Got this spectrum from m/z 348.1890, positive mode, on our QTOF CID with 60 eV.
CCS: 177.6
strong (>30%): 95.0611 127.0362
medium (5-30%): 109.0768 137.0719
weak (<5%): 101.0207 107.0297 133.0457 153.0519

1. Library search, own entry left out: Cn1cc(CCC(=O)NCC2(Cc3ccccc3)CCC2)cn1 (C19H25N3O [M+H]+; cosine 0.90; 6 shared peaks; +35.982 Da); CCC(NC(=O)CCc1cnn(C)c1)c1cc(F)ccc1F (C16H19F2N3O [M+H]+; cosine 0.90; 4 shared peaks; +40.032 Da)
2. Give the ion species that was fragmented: [M+H]+
3. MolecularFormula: C19H23F2N3O
4. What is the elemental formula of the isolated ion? C19H24F2N3O+
5. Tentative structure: Cn1nccc1CCC(=O)NC1(c2ccc(F)cc2F)CCCCC1
